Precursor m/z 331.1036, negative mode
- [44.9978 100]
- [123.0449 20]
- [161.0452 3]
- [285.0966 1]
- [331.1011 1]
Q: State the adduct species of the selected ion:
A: [M+HCOO]-
Q: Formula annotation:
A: C13H18O7
Q: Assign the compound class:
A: Organic oxygen compounds > Organooxygen compounds > Carbohydrates and carbohydrate conjugates
Q: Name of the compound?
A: Gastrodin
Q: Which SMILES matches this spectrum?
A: OCc1ccc(OC2OC(CO)C(O)C(O)C2O)cc1
Q: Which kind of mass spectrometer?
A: Orbitrap ID-X
Q: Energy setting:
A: NCE 20
